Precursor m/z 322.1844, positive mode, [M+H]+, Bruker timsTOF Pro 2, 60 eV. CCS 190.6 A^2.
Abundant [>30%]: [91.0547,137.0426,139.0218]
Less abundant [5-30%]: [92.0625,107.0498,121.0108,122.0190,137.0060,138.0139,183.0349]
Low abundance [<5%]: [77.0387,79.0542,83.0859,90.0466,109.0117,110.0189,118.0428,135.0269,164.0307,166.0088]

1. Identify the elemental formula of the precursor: C18H28NO2S+
2. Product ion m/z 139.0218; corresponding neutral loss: C11H21NO
3. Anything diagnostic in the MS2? 91.0547 = benzyl/tropylium
4. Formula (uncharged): C18H27NO2S
5. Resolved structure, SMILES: CS(=O)c1ccc(CC(=O)NCC2(C)CCCCCC2)cc1
6. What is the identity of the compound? 2-(4-methanesulfinylphenyl)-N-[(1-methylcycloheptyl)methyl]acetamide
